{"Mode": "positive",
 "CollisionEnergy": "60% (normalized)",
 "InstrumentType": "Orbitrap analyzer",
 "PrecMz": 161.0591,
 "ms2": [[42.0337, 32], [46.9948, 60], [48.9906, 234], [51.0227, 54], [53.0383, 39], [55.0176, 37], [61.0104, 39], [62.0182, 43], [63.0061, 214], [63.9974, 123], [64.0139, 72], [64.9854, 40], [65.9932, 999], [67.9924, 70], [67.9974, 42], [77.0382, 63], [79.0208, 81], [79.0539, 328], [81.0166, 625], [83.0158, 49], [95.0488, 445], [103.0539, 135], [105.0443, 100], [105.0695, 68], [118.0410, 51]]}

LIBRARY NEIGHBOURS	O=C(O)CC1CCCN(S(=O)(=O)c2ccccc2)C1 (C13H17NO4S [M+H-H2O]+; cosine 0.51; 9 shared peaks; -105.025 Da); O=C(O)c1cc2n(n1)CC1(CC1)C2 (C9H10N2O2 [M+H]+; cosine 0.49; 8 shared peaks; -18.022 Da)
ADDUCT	[M+H-H2O]+
FORMULA	C10H10O3
PRECURSOR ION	C10H9O2+
SMILES	Cc1cc2c(c(C(=O)O)c1)OCC2
